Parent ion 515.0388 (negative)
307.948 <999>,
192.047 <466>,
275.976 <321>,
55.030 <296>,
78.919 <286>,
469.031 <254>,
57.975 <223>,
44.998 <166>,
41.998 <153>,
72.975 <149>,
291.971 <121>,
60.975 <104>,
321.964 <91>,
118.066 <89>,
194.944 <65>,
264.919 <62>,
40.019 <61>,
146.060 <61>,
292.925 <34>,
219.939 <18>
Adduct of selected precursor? [M+HCOO]-
Formula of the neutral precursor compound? C21H19BrN4O2S
What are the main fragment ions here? 194.944 C8H4BrO-; 146.060 C9H8NO-; 118.066 C8H8N-; 78.919 Br-; 72.975 C2HOS-; 57.975 CNS-; 41.998 CNO-; 40.019 C2H2N-
Peaks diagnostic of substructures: 78.919 = bromide, 41.998 = cyanate
Groups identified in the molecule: amide; thioether; benzene ring; furan; aryl bromide
Which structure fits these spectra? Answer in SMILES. CC(NC(=O)CSc1nnc(-c2cc3cc(Br)ccc3o2)n1C)c1ccccc1
Identified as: 2-{[5-(5-bromo-1-benzofuran-2-yl)-4-methyl-4H-1,2,4-triazol-3-yl]sulfanyl}-N-(1-phenylethyl)acetamide
Instrument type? Orbitrap ID-X, MSn scans merged into one pseudo-MS2
Which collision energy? NCE 15/20/40/60 merged
